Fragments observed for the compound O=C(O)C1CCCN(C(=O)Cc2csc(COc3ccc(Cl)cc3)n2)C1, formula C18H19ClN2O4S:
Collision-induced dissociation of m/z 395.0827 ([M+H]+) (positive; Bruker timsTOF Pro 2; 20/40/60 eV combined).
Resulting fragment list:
# large (>30%)
84.081 111.014 112.076 130.087 139.009 268.088 395.084
# medium (5-30%)
110.006 128.071 138.001 267.080
CCS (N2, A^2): 191.4
